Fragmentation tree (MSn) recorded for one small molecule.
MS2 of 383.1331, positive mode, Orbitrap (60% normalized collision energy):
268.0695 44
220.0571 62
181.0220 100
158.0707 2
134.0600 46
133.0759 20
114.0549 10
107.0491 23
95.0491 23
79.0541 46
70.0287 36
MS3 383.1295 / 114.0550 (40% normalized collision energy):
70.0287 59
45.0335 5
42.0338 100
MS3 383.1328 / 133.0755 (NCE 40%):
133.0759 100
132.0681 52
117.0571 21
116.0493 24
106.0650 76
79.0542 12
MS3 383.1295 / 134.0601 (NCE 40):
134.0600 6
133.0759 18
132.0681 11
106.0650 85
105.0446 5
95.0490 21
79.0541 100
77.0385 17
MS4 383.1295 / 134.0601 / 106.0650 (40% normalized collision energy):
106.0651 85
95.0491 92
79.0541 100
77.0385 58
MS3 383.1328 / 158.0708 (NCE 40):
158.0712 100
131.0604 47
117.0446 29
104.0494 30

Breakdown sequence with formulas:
C17H18F3N4O3+, minus C12H10F3N3O gives C5H8NO2+
C17H18F3N4O3+, minus C9H9F3N2O3 gives C8H9N2+
C17H18F3N4O3+, minus C9H10F3N3O2 gives C8H8NO+, minus CO gives C7H8N+
1. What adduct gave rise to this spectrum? [M+H]+
2. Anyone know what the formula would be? C17H17F3N4O3
3. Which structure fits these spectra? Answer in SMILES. c1c(C(=O)Nc2cccc(C(=O)N3CCOCC3)c2C)n[nH]c1C(F)(F)F
